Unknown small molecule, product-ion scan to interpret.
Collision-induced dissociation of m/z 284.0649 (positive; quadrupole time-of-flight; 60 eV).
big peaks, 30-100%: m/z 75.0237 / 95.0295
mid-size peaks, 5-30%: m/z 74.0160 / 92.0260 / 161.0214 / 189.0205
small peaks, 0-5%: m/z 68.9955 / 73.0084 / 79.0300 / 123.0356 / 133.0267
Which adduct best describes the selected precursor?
[M+H]+
Monoisotopic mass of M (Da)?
283.0569
The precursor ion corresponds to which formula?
C12H9F3N3O2+
Give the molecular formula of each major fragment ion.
161.0214 C7H4F3O+
Composition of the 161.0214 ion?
C7H4F3O+
Which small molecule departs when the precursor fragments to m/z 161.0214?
C5H5N3O
Formula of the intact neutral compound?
C12H8F3N3O2
In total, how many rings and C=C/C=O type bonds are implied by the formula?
9
What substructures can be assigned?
amide, benzene ring, pyrimidine, trifluoromethyl
Enter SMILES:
O=C(Nc1ncccn1)c1ccc(OC(F)(F)F)cc1
